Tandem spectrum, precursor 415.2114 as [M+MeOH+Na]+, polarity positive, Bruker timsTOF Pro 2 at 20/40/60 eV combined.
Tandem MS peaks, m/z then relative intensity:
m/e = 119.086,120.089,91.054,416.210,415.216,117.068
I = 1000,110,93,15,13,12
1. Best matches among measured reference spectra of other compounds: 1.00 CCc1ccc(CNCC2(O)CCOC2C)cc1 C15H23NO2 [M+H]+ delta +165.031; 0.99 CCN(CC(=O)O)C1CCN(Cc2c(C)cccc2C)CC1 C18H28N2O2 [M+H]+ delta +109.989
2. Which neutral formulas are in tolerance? C16H29ClF4N2 (+1.2 ppm), C22H24N4O (+2.6 ppm), C19H28N4OS (-6.7 ppm); 49 CHNOPSFCl formulas within 10 ppm
3. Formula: C22H24N4O
4. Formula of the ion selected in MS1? C23H28N4NaO2+
5. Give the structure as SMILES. Cc1ccccc1C1CC(N(C(=O)c2ccc3c(c2)nnn3C)C2CC2)C1
